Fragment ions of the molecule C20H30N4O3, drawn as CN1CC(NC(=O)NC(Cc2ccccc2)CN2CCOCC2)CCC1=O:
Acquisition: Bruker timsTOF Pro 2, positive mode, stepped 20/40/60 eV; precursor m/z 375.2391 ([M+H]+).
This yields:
m=84.0813 i=66
m=91.0544 i=463
m=100.0762 i=221
m=112.0760 i=251
m=117.0701 i=184
m=134.0966 i=102
m=155.0822 i=64
m=204.1389 i=426
m=221.1658 i=316
m=247.1445 i=432
m=288.1710 i=271
m=375.2403 i=1000
